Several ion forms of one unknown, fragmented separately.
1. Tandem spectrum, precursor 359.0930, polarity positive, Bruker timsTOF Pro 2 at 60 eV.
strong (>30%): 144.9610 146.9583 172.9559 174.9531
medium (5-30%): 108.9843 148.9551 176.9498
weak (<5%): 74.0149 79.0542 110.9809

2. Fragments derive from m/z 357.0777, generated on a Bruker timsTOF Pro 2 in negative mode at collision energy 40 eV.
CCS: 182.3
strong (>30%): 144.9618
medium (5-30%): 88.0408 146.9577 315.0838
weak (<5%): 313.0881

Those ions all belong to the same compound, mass 358.0857 from 359.0930 as [M+H]+; 358.0850 from 357.0777 as [M-H]-.
1. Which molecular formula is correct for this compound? C16H20Cl2N2O3
2. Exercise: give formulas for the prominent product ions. from the [M+H]+ precursor, 172.9559 C7H3Cl2O+; 144.9610 C6H3Cl2+; 108.9843 C6H2Cl+
3. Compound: 2-{[1-(3,4-dichlorobenzoyl)azepan-4-yl](methyl)amino}acetic acid
4. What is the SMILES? CN(CC(=O)O)C1CCCN(C(=O)c2ccc(Cl)c(Cl)c2)CC1
